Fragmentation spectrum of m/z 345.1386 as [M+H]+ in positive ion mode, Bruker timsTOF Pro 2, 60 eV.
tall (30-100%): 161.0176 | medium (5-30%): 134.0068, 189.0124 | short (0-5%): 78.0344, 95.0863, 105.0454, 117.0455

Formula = C17H20N4O2S
Smiles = NC(=O)CCC1CCCN(C(=O)c2cnc(-c3ccccn3)s2)C1
